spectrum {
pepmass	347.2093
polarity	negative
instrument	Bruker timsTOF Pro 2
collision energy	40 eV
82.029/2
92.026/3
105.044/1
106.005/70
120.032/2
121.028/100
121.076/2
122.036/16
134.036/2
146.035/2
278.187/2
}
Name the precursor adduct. [M-H]-
Formulas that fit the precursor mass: C18H28N4O3 (+1.3 ppm), C13H28F4N4O2 (+5.0 ppm), C17H32O7 (+5.1 ppm), C18H31ClF2N2 (+6.3 ppm), C18H33FO3S (+9.0 ppm); 21 CHNOPSFCl formulas within 10 ppm
Determine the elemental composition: C18H28N4O3
Which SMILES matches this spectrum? CCOCC(NC(=O)C1CCN(c2oc(C)nc2C#N)CC1)C(C)C
